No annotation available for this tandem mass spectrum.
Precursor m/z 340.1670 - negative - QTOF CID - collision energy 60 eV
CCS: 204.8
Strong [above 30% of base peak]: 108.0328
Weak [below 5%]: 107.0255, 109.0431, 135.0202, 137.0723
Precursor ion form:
[M-H]-
State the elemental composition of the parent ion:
C19H22N3O3-
For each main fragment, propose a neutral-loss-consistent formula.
108.0328 C5H4N2O-; 107.0255 C5H3N2O-
What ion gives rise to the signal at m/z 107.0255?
C5H3N2O-
Anyone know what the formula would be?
C19H23N3O3
Rings/DBs:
10
Substructure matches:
methoxy, urea, benzene ring, pyridine
Propose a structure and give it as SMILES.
CCn1cc(NC(=O)NC(c2ccc(OC)cc2)C2CC2)ccc1=O
